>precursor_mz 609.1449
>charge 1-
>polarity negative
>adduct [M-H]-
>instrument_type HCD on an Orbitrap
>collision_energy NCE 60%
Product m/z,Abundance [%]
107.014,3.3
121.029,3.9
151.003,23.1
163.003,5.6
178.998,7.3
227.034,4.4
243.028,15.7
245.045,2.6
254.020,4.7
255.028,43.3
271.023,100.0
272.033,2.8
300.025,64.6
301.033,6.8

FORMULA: C27H30O16
SMILES: CC1OC(OCC2OC(Oc3c(-c4ccc(O)c(O)c4)oc4cc(O)cc(O)c4c3=O)C(O)C(O)C2O)C(O)C(O)C1O
REPORTED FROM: Hypericum perforatum, Styphnolobium japonicum and 668 more
